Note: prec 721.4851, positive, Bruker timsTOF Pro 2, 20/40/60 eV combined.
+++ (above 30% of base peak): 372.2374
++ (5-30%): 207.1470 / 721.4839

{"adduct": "[2M+Na]+", "formula": "C18H31N5O2", "fragments": "372.2374 C18H31N5NaO2+, 207.1470 C10H20N2NaO+", "rdbe": "6", "smiles": "CC(C)(C)n1cc(NC(=O)N2CCCC(CN3CCOCC3)C2)cn1"}
